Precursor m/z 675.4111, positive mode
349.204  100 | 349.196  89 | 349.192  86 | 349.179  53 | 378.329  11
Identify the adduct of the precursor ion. [2M+Na]+. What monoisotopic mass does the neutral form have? 326.2107. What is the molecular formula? C19H26N4O. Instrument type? Bruker timsTOF Pro 2. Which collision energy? 20/40/60 eV combined. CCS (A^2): 277.6.
